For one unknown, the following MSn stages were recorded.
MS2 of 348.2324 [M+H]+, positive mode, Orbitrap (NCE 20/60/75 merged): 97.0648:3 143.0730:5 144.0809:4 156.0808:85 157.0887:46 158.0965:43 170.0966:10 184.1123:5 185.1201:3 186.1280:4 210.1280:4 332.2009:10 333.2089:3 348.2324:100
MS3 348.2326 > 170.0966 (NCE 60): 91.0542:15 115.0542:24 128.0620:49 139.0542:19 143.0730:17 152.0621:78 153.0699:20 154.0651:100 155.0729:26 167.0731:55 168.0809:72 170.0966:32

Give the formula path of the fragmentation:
C24H30NO+ -(C12H18O)-> C12H12N+
{"formula": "C24H29NO", "smiles": "CC12CCC(=O)C=C1CCC1C2CCC2(C)C(c3cccnc3)=CCC12"}
